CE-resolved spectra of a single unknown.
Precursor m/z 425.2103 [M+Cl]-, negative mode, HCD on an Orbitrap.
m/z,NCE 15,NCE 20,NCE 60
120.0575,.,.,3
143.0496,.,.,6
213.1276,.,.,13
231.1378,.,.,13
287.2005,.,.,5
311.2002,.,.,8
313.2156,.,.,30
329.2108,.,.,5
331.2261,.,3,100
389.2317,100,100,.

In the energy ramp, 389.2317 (C23H33O5-) starts as the base peak and 331.2261 (C21H31O3-) ends as it.
1. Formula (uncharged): C23H34O5
2. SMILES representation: CCCCCC(O)CCC1C(O)CC2Cc3c(cccc3OCC(=O)O)CC21
3. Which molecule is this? Treprostinil
